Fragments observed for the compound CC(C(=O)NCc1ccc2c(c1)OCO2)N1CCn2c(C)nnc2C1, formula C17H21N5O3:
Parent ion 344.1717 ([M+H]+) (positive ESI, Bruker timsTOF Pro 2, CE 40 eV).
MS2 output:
mz 135.0452 intensity 100 C8H7O2+, mz 138.0911 intensity 59, mz 165.1143 intensity 25 C8H13N4+, mz 137.0832 intensity 17 C6H9N4+, mz 137.1086 intensity 10
mz 96.0567 intensity 7 C4H6N3+, mz 344.1734 intensity 7 C17H22N5O3+, mz 123.0673 intensity 6 C5H7N4+, mz 110.0724 intensity 3 C5H8N3+, mz 77.0401 intensity 3 C6H5+
mz 122.0726 intensity 2 C6H8N3+, mz 110.0594 intensity 2 C6H8NO+
